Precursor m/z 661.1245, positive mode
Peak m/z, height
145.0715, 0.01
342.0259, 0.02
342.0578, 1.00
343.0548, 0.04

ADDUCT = [2M+Na]+
FORMULA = C16H14FNO3S
PRECURSOR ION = C32H28F2N2NaO6S2+
INSTRUMENT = Bruker timsTOF Pro 2
COLLISION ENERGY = stepped 20/40/60 eV
CCS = 290.4
